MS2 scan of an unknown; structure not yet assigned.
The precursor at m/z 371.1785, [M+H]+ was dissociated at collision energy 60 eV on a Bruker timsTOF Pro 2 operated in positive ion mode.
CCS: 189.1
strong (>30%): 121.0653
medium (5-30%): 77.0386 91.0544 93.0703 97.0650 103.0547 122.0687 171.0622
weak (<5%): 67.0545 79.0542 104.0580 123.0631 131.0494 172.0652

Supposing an [M+H]+ ion, M works out to 371.1785 - 1.0073 = 370.1712 Da.
Of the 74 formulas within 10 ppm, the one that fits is C18H24F2N2O4 (+2.2 ppm, RDBE 7).
With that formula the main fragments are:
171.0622 C9H9F2O+, loss of C9H16N2O3
121.0653 C8H9O+, loss of C10H16F2N2O3
103.0547 C8H7+, loss of C10H18F2N2O4
97.0650 C6H9O+, loss of C12H16F2N2O3
93.0703 C7H9+, loss of C11H16F2N2O4
91.0544 C7H7+, loss of C11H18F2N2O4; benzyl/tropylium
77.0386 C6H5+, loss of C12H20F2N2O4; phenyl
Structure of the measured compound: N-{1-[4-(difluoromethoxy)phenyl]ethyl}-1,9-dioxa-4-azaspiro[5.5]undecane-4-carboxamide, C18H24F2N2O4, CC(NC(=O)N1CCOC2(CCOCC2)C1)c1ccc(OC(F)F)cc1.
